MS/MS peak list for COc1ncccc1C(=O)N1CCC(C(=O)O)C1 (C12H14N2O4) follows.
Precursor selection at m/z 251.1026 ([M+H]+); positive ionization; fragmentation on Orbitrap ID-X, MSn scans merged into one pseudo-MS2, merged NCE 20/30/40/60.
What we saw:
m/z        Intensity
51.0229    277
53.0385    128
65.0259    58
78.0337    311
80.0493    152
96.0443    485
108.0443   84
111.0314   43
124.0392   36
136.0391   1000
154.0497   168
251.1027   134
